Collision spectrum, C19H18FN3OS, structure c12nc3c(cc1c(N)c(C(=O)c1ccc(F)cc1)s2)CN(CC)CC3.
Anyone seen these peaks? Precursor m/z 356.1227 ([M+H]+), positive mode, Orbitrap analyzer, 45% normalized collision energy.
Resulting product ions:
m/z=299.0649, relInt=999, ann=C16H12FN2OS+; m/z=313.0804, relInt=310, ann=C17H14FN2OS+; m/z=58.0648, relInt=278, ann=C3H8N+; m/z=301.0804, relInt=140, ann=C16H14FN2OS+; m/z=123.0236, relInt=66, ann=C7H4FO+; m/z=356.1223, relInt=47, ann=C19H19FN3OS+; m/z=203.0271, relInt=24, ann=C10H7N2OS+
